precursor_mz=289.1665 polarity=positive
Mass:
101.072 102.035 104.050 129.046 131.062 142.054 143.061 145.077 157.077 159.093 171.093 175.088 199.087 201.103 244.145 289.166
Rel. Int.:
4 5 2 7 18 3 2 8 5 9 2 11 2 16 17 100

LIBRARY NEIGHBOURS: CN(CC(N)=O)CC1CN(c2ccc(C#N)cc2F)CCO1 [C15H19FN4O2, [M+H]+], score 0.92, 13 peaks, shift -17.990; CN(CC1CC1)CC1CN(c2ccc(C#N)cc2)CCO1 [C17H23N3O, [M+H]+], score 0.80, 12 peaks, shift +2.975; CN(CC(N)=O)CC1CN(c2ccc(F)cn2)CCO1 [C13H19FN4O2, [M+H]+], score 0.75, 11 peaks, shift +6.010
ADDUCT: [M+H]+
CANDIDATE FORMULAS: C10H23F3N4S (-1.1 ppm), C15H20N4O2 (+2.1 ppm), C8H17FN10O (+7.4 ppm); 15 CHNOPSFCl formulas within 10 ppm
FORMULA: C15H20N4O2
PRECURSOR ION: C15H21N4O2+
FRAGMENTS: 244.145 C14H18N3O+; 201.103 C12H13N2O+; 175.088 C10H11N2O+; 159.093 C10H11N2+; 145.077 C9H9N2+; 131.062 C8H7N2+; 129.046 C8H5N2+; 102.035 C7H4N+
SMILES: CN(CC(N)=O)CC1CN(c2ccc(C#N)cc2)CCO1
INSTRUMENT: Bruker timsTOF Pro 2
COLLISION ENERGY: stepped 20/40/60 eV
CCS: 174.2
